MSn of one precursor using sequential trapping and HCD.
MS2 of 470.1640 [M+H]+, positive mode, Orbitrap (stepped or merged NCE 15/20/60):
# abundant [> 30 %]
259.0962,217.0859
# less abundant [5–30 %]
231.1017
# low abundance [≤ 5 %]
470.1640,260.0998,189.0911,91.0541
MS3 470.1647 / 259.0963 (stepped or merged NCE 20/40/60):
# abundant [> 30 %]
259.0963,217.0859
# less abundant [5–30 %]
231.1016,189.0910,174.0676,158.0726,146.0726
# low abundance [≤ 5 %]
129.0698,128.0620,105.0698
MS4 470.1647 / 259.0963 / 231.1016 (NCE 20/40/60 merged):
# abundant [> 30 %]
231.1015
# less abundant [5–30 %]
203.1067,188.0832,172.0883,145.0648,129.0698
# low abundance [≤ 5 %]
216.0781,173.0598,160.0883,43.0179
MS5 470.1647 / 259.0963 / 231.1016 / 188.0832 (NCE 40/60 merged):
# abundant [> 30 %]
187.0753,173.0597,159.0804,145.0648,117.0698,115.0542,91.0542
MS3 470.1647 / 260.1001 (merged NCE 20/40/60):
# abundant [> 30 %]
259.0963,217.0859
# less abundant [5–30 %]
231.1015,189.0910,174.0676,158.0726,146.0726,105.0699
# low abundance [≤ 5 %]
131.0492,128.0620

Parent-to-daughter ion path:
C25H28NO6S+, minus C10H13NO2S gives C15H15O4+, minus CO gives C14H15O3+, minus C2H3O gives C12H12O2+
{"formula": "C25H27NO6S", "smiles": "COc1ccc2c(C)c(CCC(=O)NC(CSCc3ccccc3)C(=O)O)c(=O)oc2c1C", "name": "EiM07-20368"}
